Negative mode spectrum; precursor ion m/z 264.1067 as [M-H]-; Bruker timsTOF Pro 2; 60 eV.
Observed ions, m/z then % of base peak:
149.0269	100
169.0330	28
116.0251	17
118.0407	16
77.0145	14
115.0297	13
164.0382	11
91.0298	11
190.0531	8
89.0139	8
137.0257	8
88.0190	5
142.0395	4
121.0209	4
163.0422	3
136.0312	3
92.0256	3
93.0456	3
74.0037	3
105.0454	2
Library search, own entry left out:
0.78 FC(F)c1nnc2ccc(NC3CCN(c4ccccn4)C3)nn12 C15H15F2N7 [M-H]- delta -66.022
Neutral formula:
C12H13F2N5
Fragmentation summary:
190.0531 C8H5FN5-, 169.0330 C6H3F2N4-, 164.0382 C6H3FN5-, 163.0422 C7H4FN4-, 149.0269 C6H2FN4-
Give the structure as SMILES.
FC(F)c1nnc2ccc(NC3CC=CCC3)nn12
